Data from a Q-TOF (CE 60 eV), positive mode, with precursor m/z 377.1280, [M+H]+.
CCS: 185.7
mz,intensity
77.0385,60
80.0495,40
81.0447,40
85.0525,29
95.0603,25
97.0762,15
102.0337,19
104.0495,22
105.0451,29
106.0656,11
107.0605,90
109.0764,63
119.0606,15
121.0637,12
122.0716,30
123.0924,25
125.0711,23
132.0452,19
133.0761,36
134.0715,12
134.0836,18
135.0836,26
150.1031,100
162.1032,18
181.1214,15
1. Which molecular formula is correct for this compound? C17H20N4O4S
2. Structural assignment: CCn1cc(C2OCCC2NS(=O)(=O)Cc2noc3ccccc23)cn1
